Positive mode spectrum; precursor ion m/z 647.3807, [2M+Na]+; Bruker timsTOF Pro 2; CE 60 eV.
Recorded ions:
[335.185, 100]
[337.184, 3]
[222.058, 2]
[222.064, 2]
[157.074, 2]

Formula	C18H24N4O
Fragments	335.185 C18H24N4NaO+
Smiles	CC1CCCN(C(=O)NCc2cnn(-c3ccccc3)c2)CC1
